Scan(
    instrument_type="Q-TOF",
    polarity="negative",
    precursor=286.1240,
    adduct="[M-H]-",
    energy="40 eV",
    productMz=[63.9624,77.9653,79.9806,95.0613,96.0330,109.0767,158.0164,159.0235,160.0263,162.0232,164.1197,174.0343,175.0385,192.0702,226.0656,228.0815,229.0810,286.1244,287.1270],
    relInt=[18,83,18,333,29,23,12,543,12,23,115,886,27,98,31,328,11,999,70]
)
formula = C12H21N3O3S
smiles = CCC1(NS(=O)(=O)c2c(C)cnn2C)CCOCC1
